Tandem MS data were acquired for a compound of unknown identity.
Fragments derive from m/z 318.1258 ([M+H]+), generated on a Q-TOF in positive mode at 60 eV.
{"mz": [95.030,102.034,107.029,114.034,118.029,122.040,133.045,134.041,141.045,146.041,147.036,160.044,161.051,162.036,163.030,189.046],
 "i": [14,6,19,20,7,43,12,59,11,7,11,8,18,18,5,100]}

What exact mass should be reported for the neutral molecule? 317.1176
What's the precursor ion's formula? C16H17FN3O3+
Main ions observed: 189.046 C10H6FN2O+; 161.051 C9H6FN2+; 160.044 C9H5FN2+; 146.041 C9H5FN+; 141.045 C9H5N2+; 118.029 C7H4NO+; 102.034 C7H4N+; 95.030 C6H4F+
How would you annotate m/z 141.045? C9H5N2+
If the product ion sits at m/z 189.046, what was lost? C6H11NO2
What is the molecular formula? C16H16FN3O3
Ring/double-bond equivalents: 10
Detected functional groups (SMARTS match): carboxylic acid; amide; benzene ring; pyrrolidine; pyrazole; aryl fluoride
Structure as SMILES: O=C(O)CC1CCCN1C(=O)c1cnn(-c2ccccc2F)c1
Which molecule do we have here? 2-{1-[1-(2-fluorophenyl)-1H-pyrazole-4-carbonyl]pyrrolidin-2-yl}acetic acid
